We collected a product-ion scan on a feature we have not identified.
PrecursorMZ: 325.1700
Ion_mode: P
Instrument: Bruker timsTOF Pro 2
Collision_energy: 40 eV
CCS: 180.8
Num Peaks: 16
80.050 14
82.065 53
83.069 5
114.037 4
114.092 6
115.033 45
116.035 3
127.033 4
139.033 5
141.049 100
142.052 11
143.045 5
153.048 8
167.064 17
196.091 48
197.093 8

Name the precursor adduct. [M+H]+. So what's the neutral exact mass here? 324.1620. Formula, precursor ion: C15H25N4O2S+. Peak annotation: 196.091 C9H14N3S+; 167.064 C8H11N2S+; 153.048 C7H9N2S+; 141.049 C6H9N2S+; 115.033 C4H7N2S+; 114.092 C6H12NO+; 82.065 C5H8N+; 80.050 C5H6N+. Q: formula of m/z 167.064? C8H11N2S+. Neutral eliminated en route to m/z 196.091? C6H11NO2. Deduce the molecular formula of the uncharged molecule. C15H24N4O2S. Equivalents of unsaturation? 6. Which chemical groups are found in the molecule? amide; tertiary amine; aniline nitrogen; piperazine; morpholine; thiazole. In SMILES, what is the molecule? Cc1csc(N2CCN(CC(=O)N3CCOC(C)C3)CC2)n1.
